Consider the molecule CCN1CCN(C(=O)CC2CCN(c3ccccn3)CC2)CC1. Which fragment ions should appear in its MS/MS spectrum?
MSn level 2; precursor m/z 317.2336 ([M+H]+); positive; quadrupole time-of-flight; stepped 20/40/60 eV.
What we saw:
intense (over 30%) | 159.092 [C10H11N2+], 317.234 [C18H29N4O+]
moderate (5 to 30%) | 78.034 [C5H4N+], 83.049 [C5H7O+], 107.060 [C6H7N2+], 113.108 [C6H13N2+], 115.123 [C6H15N2+], 203.118 [C12H15N2O+], 223.181 [C13H23N2O+]
faint (up to 5%) | 72.081 [C4H10N+], 81.070 [C6H9+], 94.053 [C5H6N2+], 121.076 [C7H9N2+], 131.061 [C8H7N2+], 141.103 [C7H13N2O+]
